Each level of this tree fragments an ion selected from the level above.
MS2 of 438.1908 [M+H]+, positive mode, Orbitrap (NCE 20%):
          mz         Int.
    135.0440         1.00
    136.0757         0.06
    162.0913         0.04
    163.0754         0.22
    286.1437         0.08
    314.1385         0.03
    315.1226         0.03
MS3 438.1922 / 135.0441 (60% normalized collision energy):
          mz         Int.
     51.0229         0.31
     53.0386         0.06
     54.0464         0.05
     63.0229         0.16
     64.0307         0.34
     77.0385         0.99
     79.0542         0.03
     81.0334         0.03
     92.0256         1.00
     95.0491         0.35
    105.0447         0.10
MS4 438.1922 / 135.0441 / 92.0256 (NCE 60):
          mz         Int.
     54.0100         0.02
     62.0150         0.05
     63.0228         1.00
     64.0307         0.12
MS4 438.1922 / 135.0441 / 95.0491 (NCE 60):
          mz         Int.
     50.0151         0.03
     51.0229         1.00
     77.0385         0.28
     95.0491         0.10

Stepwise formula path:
C25H28NO6+, minus C17H21NO4 gives C8H7O2+, minus C2H3O gives C6H4O+
C25H28NO6+, minus C17H21NO4 gives C8H7O2+, minus C2O gives C6H7O+
Formula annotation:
C25H27NO6
Suggested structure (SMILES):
c1cc(C(=O)N(CC(O)COc2ccc(OC)cc2)c2ccc(OC)cc2)ccc1OC
